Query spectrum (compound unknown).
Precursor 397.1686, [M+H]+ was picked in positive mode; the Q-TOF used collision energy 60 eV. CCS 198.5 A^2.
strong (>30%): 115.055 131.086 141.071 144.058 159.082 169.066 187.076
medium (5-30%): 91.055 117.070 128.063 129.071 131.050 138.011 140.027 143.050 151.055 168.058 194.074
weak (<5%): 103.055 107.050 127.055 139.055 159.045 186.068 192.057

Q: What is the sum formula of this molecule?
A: C23H25ClN2O2
Q: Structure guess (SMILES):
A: O=C(NCC1CCN(c2ccccc2Cl)C1)C1CC12CCOc1ccccc12
